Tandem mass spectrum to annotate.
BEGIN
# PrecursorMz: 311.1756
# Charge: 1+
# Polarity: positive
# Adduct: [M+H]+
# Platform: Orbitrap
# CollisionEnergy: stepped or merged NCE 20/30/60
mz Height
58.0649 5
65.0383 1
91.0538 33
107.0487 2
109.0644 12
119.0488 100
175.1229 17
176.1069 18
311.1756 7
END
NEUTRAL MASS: 310.1681
PRECURSOR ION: C19H23N2O2+
FRAGMENTS: 176.1069 C11H14NO+; 119.0488 C8H7O+; 91.0538 C7H7+
FORMULA: C19H22N2O2
RDBE: 10
GROUPS: amide; benzene ring
SMILES: Cc1ccccc1C(=O)NCC(C)NC(=O)c1ccccc1C
